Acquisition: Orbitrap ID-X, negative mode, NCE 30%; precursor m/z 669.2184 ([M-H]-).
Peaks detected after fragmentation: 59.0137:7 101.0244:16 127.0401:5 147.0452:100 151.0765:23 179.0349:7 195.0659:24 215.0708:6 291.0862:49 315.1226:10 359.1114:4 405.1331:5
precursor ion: C34H37O14-
fragments: 291.0862 C15H15O6-, 195.0659 C10H11O4-, 151.0765 C9H11O2-, 147.0452 C9H7O2-, 101.0244 C4H5O3-
formula: C34H38O14
rdbe: 16
class: Lipids and lipid-like molecules > Prenol lipids > Terpene glycosides
groups: ester, phenol, alcohol, methoxy, glycoside, benzene ring
smiles: COC(=O)C1=COC(OC2OC(CO)C(O)C(O)C2O)C(=CCOC(=O)C=Cc2ccccc2)C1CC(=O)OCCc1ccc(O)cc1
